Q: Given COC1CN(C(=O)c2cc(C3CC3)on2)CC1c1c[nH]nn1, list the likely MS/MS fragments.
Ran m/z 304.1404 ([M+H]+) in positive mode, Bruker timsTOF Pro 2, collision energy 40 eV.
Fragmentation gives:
136.0396:100 80.0495:33 107.0604:26 92.0497:14 69.0336:12 135.0552:10 117.0450:8 100.0394:5
CCS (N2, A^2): 171.8
